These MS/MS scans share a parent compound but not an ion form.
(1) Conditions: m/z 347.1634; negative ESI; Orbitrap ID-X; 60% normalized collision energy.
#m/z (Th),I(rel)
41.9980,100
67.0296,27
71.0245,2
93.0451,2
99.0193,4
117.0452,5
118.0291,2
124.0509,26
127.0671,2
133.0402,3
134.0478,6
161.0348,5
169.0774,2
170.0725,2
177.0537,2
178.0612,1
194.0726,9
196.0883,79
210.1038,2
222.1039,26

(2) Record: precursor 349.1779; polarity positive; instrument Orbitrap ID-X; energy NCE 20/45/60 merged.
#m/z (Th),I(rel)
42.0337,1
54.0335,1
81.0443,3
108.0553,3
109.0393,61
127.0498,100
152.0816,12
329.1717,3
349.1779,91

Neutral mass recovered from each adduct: 348.1707 from 347.1634 as [M-H]-; 348.1706 from 349.1779 as [M+H]+.
Q: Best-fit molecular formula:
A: C16H21FN6O2
Q: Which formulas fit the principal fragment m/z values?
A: from the [M-H]- precursor, 133.0402 C7H5N2O-, 117.0452 C7H5N2-, 67.0296 C3H3N2-, 41.9980 CNO-
Q: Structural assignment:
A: CC(C)c1nc(N2CCN(C(=O)c3cn(C)cn3)CC2)[nH]c(=O)c1F
Q: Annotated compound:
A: 5-fluoro-2-[4-(1-methyl-1H-imidazole-4-carbonyl)piperazin-1-yl]-6-(propan-2-yl)-3,4-dihydropyrimidin-4-one
